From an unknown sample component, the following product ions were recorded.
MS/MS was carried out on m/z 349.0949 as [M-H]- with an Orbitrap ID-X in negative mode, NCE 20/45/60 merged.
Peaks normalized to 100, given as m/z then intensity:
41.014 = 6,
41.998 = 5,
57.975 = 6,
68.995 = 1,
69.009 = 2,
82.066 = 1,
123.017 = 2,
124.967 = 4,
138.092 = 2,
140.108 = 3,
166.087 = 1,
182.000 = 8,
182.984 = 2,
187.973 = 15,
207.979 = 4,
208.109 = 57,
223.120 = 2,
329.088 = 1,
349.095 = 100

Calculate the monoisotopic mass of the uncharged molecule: 350.1024
State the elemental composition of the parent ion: C13H16F3N4O2S-
Annotate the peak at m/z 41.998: CNO-
Candidate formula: C13H17F3N4O2S
Report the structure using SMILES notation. O=C(Nc1nnc(CC(F)(F)F)s1)N1CCCC1C1CCCO1
